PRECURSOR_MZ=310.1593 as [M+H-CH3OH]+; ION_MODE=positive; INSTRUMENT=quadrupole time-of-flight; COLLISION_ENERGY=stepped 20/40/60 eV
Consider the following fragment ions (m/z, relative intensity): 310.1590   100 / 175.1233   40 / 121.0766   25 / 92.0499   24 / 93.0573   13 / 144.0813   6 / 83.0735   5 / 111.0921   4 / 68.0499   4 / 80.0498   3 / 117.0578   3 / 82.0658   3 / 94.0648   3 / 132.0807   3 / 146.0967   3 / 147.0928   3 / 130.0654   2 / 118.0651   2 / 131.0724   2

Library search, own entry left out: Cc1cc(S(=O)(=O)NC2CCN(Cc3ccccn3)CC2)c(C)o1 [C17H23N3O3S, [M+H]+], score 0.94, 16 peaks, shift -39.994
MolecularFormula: C16H27N3O3S
Which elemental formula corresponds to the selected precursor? C15H24N3O2S+
Identify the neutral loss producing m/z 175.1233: C4H9NO2S
SMILES: CCC(COC)S(=O)(=O)NC1CCN(Cc2ccccn2)CC1
Molecule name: 1-methoxy-N-{1-[(pyridin-2-yl)methyl]piperidin-4-yl}butane-2-sulfonamide
